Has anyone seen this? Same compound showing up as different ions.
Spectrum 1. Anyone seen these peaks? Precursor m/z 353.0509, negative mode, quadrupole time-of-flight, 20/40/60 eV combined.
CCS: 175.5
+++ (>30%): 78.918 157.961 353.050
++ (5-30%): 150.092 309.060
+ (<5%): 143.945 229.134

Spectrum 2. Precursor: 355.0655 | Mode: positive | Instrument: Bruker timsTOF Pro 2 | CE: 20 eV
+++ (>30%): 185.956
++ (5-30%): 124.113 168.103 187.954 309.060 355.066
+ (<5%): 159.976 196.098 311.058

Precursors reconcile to 354.0582 from 353.0509 as [M-H]-; 354.0582 from 355.0655 as [M+H]+.
{"formula": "C15H19BrN2O3", "fragments": "from the [M+H]+ precursor, 309.060 C14H18BrN2O+; 185.956 C6H5BrNO+; 168.103 C9H14NO2+; 159.976 C5H7BrN+; 124.113 C8H14N+", "smiles": "Brc1cc(C(=O)N2C(C(=O)O)CC3CCCCC32)n(C)c1"}
